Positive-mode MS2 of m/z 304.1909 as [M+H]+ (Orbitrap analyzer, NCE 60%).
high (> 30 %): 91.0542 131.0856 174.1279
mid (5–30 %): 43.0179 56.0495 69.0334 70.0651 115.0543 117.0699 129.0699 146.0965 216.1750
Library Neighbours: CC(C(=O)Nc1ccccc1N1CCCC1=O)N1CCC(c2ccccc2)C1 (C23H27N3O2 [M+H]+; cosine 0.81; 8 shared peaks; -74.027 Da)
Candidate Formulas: C18H25NO3 (+0.6 ppm), C11H25N7OS (-1.7 ppm), C15H26FNO4 (-3.2 ppm); 8 CHNOPSFCl formulas within 5 ppm
Formula: C18H25NO3
Diagnostic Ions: 91.0542 = benzyl/tropylium
Groups: ester, amide, benzene ring
Smiles: c1ccc(C2CCCCN(C(=O)C(C)(C)OC(C)=O)C2)cc1
Name: 2-methyl-1-oxo-1-(3-phenylazepan-1-yl)propan-2-yl acetate
